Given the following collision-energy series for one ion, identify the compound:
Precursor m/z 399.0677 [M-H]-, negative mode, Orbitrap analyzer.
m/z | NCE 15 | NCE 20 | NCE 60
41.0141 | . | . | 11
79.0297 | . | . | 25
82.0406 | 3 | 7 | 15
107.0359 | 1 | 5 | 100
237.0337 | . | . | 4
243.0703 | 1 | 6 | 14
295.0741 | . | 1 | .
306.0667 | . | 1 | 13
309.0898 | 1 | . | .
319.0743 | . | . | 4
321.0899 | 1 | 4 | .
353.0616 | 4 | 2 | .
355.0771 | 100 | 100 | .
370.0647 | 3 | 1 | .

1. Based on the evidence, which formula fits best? C19H17ClN4O2S
2. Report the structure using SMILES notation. Cc1sc2c(c1C)C(c1ccc(Cl)cc1)=NC(CC(=O)O)c1nnc(C)n1-2
